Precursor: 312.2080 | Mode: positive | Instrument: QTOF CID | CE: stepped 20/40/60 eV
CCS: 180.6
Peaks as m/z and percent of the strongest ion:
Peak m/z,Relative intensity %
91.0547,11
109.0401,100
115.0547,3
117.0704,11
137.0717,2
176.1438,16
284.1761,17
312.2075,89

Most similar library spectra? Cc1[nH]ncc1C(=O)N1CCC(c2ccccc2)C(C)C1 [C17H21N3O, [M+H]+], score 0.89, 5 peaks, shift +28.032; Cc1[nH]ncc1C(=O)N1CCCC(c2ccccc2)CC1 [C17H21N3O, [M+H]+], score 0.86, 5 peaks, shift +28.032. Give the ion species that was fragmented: [M+H]+. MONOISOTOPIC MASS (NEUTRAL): 311.1998. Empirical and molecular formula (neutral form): C19H25N3O. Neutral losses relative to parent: C2H4 (ethylene) to 284.1761. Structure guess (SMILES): c1(C)cc(C(=O)N2CCC(c3ccccc3)C(C)C2)n(CC)n1.
